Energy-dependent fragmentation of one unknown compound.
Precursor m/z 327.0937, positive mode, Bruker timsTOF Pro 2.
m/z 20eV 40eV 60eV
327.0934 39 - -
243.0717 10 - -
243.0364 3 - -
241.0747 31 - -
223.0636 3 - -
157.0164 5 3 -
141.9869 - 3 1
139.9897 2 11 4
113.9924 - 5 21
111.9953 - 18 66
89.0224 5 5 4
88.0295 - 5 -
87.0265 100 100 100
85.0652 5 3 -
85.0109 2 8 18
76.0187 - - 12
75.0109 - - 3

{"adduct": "[M+H]+", "fragments": "241.0747 C11H14ClN2O2+, 139.9897 C6H3ClNO+, 111.9953 C5H3ClN+, 87.0265 C4H7S+, 85.0109 C4H5S+, 76.0187 C5H2N+", "formula": "C15H19ClN2O2S", "name": "5-chloro-N-[(oxolan-2-yl)methyl]-N-(thiolan-3-yl)pyridine-2-carboxamide", "smiles": "O=C(c1ccc(Cl)cn1)N(CC1CCCO1)C1CCSC1"}
